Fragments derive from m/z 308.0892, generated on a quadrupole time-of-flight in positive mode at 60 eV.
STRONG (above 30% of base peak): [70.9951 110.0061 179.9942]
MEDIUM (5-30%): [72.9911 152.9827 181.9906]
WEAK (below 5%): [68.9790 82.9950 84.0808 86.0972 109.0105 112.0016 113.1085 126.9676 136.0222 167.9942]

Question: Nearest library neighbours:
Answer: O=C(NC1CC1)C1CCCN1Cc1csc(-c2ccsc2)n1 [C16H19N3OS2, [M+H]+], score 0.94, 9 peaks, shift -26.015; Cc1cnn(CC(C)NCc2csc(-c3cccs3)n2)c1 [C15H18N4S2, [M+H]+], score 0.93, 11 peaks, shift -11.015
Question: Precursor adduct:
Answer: [M+H]+
Question: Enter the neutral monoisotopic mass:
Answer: 307.0813
Question: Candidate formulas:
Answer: C14H17N3OS2 (+2.0 ppm), C22H10FN (+7.2 ppm), C6H16ClF2N7OS (+8.3 ppm); 57 CHNOPSFCl formulas within 10 ppm
Question: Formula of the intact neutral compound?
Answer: C14H17N3OS2
Question: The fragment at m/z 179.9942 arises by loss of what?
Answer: C6H12N2O
Question: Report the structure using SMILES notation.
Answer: CC1C(=O)NCCCN1Cc1csc(-c2ccsc2)n1
Question: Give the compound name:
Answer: 3-methyl-4-{[2-(thiophen-3-yl)-1,3-thiazol-4-yl]methyl}-1,4-diazepan-2-one
